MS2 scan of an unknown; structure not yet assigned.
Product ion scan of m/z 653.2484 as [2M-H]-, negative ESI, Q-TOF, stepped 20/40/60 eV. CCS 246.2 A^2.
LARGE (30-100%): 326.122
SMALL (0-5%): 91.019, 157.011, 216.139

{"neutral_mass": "327.1282", "precursor_ion": "C32H37F4N2O8-", "formula": "C16H19F2NO4", "smiles": "CC1CCC(C(=O)O)C(C)N1Cc1cccc2c1OC(F)(F)O2"}
